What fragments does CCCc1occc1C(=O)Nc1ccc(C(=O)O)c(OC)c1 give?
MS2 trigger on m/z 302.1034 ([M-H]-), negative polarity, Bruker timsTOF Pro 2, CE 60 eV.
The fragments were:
#peak_mz I(rel) assignment
80.026 5 C5H4O-
107.037 100
118.029 4 C7H4NO-
122.025 4 C6H4NO2-
122.061 9 C7H8NO-
134.024 13 C7H4NO2-
144.045 4
157.053 4
184.040 3 C11H6NO2-
185.048 2
186.055 5 C11H8NO2-
198.056 7 C12H8NO2-
Collision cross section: 194.9
